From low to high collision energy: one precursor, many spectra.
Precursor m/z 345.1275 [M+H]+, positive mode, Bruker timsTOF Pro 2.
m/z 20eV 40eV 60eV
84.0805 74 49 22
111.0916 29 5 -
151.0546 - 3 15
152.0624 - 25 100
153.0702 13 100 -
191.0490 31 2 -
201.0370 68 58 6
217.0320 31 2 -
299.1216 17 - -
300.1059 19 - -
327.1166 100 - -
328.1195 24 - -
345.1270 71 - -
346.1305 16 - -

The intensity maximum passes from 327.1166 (C18H19N2O2S+) at low energy to 152.0624 (C12H8+) at high energy.
{"fragments": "327.1166 C18H19N2O2S+; 300.1059 C17H18NO2S+; 299.1216 C17H19N2OS+; 217.0320 C12H9O2S+; 201.0370 C12H9OS+; 153.0702 C12H9+; 152.0624 C12H8+; 151.0546 C12H7+", "formula": "C18H20N2O3S", "smiles": "O=C1NCCCCC1NS(=O)(=O)c1ccc(-c2ccccc2)cc1"}
